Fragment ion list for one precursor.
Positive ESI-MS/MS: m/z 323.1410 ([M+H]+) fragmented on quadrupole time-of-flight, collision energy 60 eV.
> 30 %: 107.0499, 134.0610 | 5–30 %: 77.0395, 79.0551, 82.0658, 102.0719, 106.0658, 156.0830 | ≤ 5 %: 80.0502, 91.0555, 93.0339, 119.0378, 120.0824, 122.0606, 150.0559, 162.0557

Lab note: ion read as [M+H]+, so M = 323.1410 - 1.0073 = 322.1337 Da.
Accurate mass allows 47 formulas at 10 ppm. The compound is C16H19FN2O4 (+2.6 ppm, 8 rings plus double bonds).
Consistent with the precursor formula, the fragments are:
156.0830 C8H11FNO+, loss of C8H9NO3
134.0610 C5H9FNO2+, loss of C11H11NO2
120.0824 C5H11FNO+, loss of C11H9NO3
106.0658 C4H9FNO+, loss of C12H11NO3
102.0719 C5H9FN+, loss of C11H11NO4
82.0658 C5H8N+, loss of C11H12FNO4
This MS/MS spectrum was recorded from O=C1COc2ccccc2N1CCC(=O)N1CC(F)CC1CO, which has the formula C16H19FN2O4.
